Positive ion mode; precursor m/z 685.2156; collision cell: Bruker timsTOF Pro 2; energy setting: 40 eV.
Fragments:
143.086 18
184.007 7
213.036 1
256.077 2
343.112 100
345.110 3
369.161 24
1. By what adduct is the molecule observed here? [2M+H]+
2. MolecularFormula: C18H18N2O3S
3. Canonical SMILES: c1cc(S(N)(=O)=O)ccc1C(=O)N1CC2CCC1c1ccccc12
